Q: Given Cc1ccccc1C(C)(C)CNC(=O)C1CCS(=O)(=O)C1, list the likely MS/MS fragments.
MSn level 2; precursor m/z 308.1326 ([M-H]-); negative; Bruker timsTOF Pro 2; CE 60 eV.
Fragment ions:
(63.9635,100) O2S-;(64.9710,7) HO2S-;(90.9857,84) C2H3O2S-
Collision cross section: 175.7
